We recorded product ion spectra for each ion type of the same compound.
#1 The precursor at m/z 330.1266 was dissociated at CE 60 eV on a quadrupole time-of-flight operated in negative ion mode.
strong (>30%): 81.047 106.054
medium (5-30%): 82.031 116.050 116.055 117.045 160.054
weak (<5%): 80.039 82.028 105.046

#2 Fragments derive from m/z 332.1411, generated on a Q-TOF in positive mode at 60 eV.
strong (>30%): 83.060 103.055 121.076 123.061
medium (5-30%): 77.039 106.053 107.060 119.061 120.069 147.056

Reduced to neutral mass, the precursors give 331.1339 from 330.1266 as [M-H]-, 331.1338 from 332.1411 as [M+H]+.
Neutral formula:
C17H18FN3O3
Fragment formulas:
from the [M+H]+ precursor, 123.061 C8H8F+, 121.076 C7H9N2+, 119.061 C7H7N2+, 103.055 C8H7+, 83.060 C4H7N2+
Structural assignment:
Cn1ccnc1C1C(C(=O)O)CC(=O)N1CCc1ccccc1F
